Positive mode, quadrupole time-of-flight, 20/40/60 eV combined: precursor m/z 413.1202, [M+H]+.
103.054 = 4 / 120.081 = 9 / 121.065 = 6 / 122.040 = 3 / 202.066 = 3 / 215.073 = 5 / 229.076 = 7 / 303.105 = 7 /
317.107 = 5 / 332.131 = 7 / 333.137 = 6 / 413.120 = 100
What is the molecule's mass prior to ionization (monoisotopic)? 412.1118
Formula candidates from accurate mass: C15H20ClF3N4O4 (+1.0 ppm), C19H17FN6O2S (+2.8 ppm), C16H15F3N6O4 (+5.4 ppm), C12H19F6N4O3P (+7.3 ppm), C21H26ClFOS2 (+7.7 ppm); 227 CHNOPSFCl formulas within 10 ppm
So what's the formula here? C19H17FN6O2S
Give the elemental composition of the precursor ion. C19H18FN6O2S+
Tentative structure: Cc1cc(CNc2ccc3nnc(-c4ccc(F)cc4)n3n2)ccc1S(N)(=O)=O
Identity: 4-({[3-(4-fluorophenyl)-[1,2,4]triazolo[4,3-b]pyridazin-6-yl]amino}methyl)-2-methylbenzene-1-sulfonamide
